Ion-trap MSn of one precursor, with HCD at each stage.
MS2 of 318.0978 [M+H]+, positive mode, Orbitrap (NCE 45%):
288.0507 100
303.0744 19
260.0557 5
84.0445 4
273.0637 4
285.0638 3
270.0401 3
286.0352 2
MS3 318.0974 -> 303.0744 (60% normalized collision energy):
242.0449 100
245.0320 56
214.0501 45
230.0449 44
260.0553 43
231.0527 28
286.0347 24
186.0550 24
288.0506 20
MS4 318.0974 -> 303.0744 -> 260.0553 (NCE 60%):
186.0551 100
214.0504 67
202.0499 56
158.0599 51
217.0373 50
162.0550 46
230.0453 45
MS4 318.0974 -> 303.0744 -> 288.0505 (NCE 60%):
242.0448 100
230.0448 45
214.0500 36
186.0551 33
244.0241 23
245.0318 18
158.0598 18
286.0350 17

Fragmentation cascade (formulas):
C16H16NO6+ -(CH3)-> C15H13NO6+ -(C2H3O)-> C13H10NO5+
C16H16NO6+ -(CH3)-> C15H13NO6+ -(CH3)-> C14H10NO6+
Question: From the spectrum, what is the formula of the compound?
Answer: C16H15NO6
Question: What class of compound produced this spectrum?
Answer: Benzoquinolines
Question: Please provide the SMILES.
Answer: COc1c(O)ccc2c(=O)c3c(O)cc(O)c(OC)c3n(C)c12
Question: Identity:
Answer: buxifoliadine-H
Question: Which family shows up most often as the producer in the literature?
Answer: Rutaceae
